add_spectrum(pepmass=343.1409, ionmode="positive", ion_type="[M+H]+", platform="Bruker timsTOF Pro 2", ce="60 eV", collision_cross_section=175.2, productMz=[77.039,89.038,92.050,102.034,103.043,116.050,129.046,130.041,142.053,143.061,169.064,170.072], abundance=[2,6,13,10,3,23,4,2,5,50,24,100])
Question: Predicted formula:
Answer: C17H18N4O4
Question: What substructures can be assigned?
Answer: carboxylic acid, amide, methoxy, aniline nitrogen, benzene ring, pyrrolidine
Question: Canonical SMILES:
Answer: COC1(C(=O)O)CCN(C(=O)c2cccc(Nc3cnccn3)c2)C1
